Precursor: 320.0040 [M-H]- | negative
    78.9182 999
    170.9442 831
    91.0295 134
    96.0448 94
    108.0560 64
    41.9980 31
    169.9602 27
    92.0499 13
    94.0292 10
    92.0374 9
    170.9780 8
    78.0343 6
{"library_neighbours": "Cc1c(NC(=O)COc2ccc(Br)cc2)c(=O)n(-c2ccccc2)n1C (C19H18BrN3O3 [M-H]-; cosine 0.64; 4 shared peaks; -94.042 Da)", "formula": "C13H12BrN3O2", "precursor_ion": "C13H11BrN3O2-", "smiles": "O=C(COc1ccc(Br)cc1)NN=Cc1ccc[nH]1", "instrument": "Orbitrap ID-X", "collision_energy": "NCE 60"}
